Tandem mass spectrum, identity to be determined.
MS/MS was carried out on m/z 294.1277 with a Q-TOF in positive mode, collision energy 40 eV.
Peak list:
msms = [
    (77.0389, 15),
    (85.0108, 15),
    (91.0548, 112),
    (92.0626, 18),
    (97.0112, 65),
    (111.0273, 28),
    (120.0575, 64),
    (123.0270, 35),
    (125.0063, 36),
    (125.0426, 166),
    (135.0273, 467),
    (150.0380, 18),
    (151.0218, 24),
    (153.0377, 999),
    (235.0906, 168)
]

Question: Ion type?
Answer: [M+H]+
Question: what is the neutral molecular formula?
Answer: C14H19N3O2S
Question: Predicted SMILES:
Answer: CC(=O)NC(C)(C)c1noc(-c2sccc2C(C)C)n1
